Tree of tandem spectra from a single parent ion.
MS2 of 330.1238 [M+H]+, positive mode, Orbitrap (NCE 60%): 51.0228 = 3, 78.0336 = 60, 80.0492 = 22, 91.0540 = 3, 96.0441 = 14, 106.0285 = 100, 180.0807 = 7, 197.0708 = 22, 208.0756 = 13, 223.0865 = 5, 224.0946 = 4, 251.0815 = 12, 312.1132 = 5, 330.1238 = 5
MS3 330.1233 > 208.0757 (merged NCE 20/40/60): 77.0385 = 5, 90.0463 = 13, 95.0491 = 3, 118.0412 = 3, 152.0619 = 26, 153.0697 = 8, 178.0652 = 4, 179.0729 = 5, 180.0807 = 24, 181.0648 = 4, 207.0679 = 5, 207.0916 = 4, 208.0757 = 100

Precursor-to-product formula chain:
C20H16N3O2+ -(C6H6N2O)-> C14H10NO+
- From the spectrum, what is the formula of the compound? C20H15N3O2
- Resolved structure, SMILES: O=C(Nc1ccc(N2Cc3ccccc3C2=O)cc1)c1cccnc1
